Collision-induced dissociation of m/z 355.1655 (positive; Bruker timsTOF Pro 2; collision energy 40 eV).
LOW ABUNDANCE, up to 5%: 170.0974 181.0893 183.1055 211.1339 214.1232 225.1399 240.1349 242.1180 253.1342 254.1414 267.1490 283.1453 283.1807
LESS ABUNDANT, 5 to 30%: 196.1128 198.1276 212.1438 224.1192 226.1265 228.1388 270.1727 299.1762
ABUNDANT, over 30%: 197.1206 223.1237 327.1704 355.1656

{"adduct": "[M+H]+", "neutral_mass": "354.1580", "precursor_ion": "C20H23N2O4+", "fragments": "327.1704 C19H23N2O3+, 223.1237 C15H15N2+, 197.1206 C14H15N+", "neutral_losses": "CO (carbon monoxide) to 327.1704", "formula": "C20H22N2O4", "rdbe": "11", "groups": "carboxylic acid; amide; benzene ring; pyridine; morpholine", "smiles": "Cc1cc(C)c2nc(C3CC3)cc(C(=O)N3CCOC(C(=O)O)C3)c2c1", "name": "4-(2-cyclopropyl-6,8-dimethylquinoline-4-carbonyl)morpholine-2-carboxylic acid"}
